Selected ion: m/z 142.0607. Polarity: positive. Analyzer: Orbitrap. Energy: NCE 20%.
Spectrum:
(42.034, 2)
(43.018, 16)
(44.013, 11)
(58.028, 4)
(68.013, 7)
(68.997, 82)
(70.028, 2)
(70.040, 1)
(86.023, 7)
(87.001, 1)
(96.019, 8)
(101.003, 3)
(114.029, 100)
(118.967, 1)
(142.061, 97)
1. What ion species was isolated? [M+H]+
2. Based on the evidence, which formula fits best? C5H7N3O2
3. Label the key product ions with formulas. 114.029 C3H4N3O2+, 96.019 C3H2N3O+
4. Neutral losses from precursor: C2H4 (ethylene) to 114.029
5. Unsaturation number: 4
6. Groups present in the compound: carboxylic acid
7. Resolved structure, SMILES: CCn1nncc1C(=O)O
8. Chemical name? 1-ETHYL-1H-1,2,3-TRIAZOLE-5-CARBOXYLIC ACID
